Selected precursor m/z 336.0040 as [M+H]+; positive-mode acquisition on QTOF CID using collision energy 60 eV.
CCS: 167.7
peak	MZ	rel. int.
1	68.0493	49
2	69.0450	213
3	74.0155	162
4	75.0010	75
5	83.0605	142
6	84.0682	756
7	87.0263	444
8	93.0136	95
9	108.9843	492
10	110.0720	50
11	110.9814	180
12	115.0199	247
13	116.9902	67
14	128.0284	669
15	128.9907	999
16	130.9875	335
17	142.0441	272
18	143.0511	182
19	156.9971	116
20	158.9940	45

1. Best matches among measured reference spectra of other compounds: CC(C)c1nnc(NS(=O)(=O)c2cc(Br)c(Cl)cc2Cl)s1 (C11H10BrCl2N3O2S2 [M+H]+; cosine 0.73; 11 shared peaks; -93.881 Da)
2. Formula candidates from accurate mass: C11H11ClFN3O2S2 (+0.6 ppm), C9H13ClF2NO4PS (+2.3 ppm), C13H6ClN3O6 (+6.6 ppm); 95 CHNOPSFCl formulas within 10 ppm
3. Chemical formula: C11H11ClFN3O2S2
4. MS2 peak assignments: 128.9907 C6H3ClF+, 108.9843 C6H2Cl+, 93.0136 C6H2F+
5. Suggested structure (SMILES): n1nc(C(C)C)sc1NS(=O)(=O)c1cc(F)ccc1Cl
